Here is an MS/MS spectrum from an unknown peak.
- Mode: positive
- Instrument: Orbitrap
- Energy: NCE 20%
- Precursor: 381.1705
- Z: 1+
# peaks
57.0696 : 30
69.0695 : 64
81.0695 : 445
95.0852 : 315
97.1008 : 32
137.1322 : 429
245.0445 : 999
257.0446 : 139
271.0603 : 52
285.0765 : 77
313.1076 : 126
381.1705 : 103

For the [M+H]+ case the neutral comes to 381.1705 - 1.0073 = 380.1632 Da.
With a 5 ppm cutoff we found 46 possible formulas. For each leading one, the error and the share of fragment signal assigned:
C24H28S2 -0.1 ppm, 100%
C17H30Cl2N2O3 -0.3 ppm, 100%
C19H20F4N4 +2.1 ppm, 100%
C23H24O5 +2.2 ppm, 100%
C17H17FN10 +2.8 ppm, 100%
Spectrum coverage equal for C23H24O5 and C24H28S2. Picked C23H24O5, +2.2 ppm, RDBE 12.
Interpretation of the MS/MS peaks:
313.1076 C18H17O5+, loss of isoprene (C5H8)
285.0765 C16H13O5+, loss of C7H12
257.0446 C14H9O5+, loss of C9H16
245.0445 C13H9O5+, loss of C10H16
137.1322 C10H17+, loss of C13H8O5
81.0695 C6H9+, loss of C17H16O5
69.0695 C5H9+, loss of C18H16O5; prenyl cation
57.0696 C4H9+, loss of C19H16O5; butyl cation
Observed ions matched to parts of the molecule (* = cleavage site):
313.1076 *CC(C)=CCOc1ccc2oc3cc(O)cc(O)c3c(=O)c2c1
285.0765 *C(*)=CCOc1ccc2oc3cc(O)cc(O)c3c(=O)c2c1
257.0446 *COc1ccc2oc3cc(O)cc(O)c3c(=O)c2c1
245.0445 *Oc1ccc2oc3cc(O)cc(O)c3c(=O)c2c1
Confirmed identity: 7-[(2E)-3,7-dimethylocta-2,6-dienoxy]-1,3-dihydroxyxanthen-9-one, C23H24O5, CC(C)=CCCC(C)=CCOc1ccc2oc3cc(O)cc(O)c3c(=O)c2c1
Isomers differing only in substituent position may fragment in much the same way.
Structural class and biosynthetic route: Shikimates and Phenylpropanoids > Xanthones
